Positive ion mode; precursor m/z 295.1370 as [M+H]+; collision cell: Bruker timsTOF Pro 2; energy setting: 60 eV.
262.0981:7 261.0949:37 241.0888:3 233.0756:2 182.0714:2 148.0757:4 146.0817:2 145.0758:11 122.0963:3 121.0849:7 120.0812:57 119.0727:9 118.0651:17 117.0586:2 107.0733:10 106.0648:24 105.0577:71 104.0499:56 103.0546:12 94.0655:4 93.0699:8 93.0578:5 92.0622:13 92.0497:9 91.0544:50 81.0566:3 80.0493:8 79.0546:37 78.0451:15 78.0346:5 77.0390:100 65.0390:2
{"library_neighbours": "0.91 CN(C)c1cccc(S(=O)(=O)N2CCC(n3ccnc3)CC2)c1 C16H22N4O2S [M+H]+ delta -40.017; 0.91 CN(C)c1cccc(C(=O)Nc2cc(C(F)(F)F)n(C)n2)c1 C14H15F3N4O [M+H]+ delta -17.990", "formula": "C14H16F2N4O", "fragments": "261.0949 C13H11F2N4+; 120.0812 C8H10N+; 104.0499 C7H6N+; 91.0544 C7H7+; 77.0390 C6H5+", "diagnostic_ions": "77.0390 = phenyl", "rdbe": "8", "smiles": "CN(C)c1cccc(C(=O)Nc2ccn(CC(F)F)n2)c1", "name": "N-[1-(2,2-difluoroethyl)-1H-pyrazol-3-yl]-3-(dimethylamino)benzamide"}
